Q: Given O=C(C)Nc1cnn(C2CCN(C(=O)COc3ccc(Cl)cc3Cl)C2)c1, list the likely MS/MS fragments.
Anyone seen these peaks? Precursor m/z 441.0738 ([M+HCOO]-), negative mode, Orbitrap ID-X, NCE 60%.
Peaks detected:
strong (>30%): 44.9977 200.9505
medium (5-30%): 124.0509 160.9557
weak (<5%): 108.0197 [C4H2N3O-] 123.0431 144.9609 193.1084
